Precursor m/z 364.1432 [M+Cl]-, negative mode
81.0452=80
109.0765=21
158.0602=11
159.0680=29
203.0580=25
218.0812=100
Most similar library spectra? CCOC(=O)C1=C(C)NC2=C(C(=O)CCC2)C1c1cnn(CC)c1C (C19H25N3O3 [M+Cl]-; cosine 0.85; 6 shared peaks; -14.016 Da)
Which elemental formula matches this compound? C18H23N3O3
Precursor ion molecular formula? C18H23ClN3O3-
Annotated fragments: 109.0765 C6H9N2-; 81.0452 C4H5N2-
Deduced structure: CCn1cc(C2C(C(=O)OC)=C(C)NC3=C2C(=O)CCC3)c(C)n1
MS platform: Orbitrap ID-X
Which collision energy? NCE 60
